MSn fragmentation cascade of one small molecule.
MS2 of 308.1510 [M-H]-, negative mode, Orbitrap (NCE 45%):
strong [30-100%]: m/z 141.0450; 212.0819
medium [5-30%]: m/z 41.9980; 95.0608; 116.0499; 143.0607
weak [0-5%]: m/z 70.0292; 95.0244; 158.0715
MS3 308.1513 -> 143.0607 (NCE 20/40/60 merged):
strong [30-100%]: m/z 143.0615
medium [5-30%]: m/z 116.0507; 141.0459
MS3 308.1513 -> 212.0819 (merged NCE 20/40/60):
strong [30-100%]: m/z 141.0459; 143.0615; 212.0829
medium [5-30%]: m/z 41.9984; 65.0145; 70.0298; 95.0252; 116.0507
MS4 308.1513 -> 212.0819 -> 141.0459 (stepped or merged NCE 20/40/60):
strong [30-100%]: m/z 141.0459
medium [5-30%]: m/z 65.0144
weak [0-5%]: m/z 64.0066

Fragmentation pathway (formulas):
C17H18N5O- -(C8H11N3O)-> C9H7N2-
C17H18N5O- -(C5H8N2)-> C12H10N3O- -(C3H5NO)-> C9H5N2-
Question: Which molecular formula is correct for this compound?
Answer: C17H19N5O
Question: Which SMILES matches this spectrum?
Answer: Cc1cc(C)n(CCC(=O)NN=Cc2c[nH]c3ccccc23)n1
